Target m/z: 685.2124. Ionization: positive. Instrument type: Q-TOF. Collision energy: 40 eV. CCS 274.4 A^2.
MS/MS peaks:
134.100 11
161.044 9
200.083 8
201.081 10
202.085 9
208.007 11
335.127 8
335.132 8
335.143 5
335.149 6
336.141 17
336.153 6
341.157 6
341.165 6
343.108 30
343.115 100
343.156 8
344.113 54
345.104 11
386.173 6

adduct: [2M+H]+
formula: C18H18N2O3S
precursor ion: C36H37N4O6S2+
fragments: 208.007 C9H6NO3S+
smiles: O=c1ccc2cc(S(=O)(=O)NCCCc3ccccc3)ccc2[nH]1
name: 2-oxo-N-(3-phenylpropyl)-1,2-dihydroquinoline-6-sulfonamide
